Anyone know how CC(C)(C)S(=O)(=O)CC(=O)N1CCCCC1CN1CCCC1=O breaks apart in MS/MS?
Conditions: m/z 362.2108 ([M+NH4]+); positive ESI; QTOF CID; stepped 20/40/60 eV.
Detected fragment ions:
# peak_mz|INTENSITY [%]|assignment
140.1088|100|C8H14NO+
345.1825|65|C16H29N2O4S+
227.1614|12|
301.1346|12|C14H23NO4S+
200.1419|9|
232.1020|7|C10H18NO3S+
